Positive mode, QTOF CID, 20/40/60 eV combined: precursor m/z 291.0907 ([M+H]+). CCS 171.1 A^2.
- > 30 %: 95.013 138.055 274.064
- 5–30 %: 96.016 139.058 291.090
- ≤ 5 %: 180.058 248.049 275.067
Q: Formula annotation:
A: C15H15ClN2O2
Q: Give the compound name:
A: 3-(3-chlorophenyl)-1-(furan-3-carbonyl)piperazine
Q: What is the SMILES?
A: O=C(c1ccoc1)N1CCNC(c2cccc(Cl)c2)C1
